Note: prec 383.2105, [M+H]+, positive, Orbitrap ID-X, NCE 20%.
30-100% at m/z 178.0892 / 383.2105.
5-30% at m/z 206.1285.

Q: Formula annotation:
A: C18H30N4O3S
Q: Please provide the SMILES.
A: O=C(Nc1cn(C)nc1C1CCCCC1)N1CCCC(CS(C)(=O)=O)C1
